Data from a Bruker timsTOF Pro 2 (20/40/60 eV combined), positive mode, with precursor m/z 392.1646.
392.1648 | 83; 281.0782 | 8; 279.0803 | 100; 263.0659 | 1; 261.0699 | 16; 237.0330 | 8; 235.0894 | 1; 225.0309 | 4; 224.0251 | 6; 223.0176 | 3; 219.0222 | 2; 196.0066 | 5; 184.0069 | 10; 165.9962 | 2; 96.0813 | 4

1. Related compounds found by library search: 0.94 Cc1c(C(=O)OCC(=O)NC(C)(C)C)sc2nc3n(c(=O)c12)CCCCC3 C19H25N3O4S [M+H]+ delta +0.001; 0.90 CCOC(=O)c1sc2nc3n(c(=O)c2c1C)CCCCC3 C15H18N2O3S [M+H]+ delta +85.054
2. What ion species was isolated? [M+H]+
3. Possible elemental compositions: C19H31ClFNS2 (+0.7 ppm), C19H25N3O4S (+1.9 ppm), C18H24F3NO5 (-8.5 ppm); 105 CHNOPSFCl formulas within 10 ppm
4. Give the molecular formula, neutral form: C19H25N3O4S
5. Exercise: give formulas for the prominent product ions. 279.0803 C13H15N2O3S+; 261.0699 C13H13N2O2S+; 237.0330 C10H9N2O3S+; 96.0813 C6H10N+
6. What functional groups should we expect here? ester, amide, thiophene, pyrimidine
7. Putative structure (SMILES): Cc1c(C(=O)OCC(=O)NCC(C)C)sc2nc3n(c(=O)c12)CCCCC3
